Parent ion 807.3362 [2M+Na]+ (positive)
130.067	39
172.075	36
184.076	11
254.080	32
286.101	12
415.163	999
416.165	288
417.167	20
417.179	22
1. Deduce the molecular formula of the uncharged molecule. C23H24N2O4
2. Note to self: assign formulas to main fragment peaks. 415.163 C23H24N2NaO4+, 254.080 C15H12NO3+, 172.075 C11H10NO+, 130.067 C9H8N+
3. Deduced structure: CC(=O)N1C=Cc2ccccc2C1CC(=O)NC(CCC(=O)O)c1ccccc1
4. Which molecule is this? 4-[2-(2-acetyl-1,2-dihydroisoquinolin-1-yl)acetamido]-4-phenylbutanoic acid
5. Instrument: Bruker timsTOF Pro 2
6. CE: 60 eV
7. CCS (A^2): 285.1
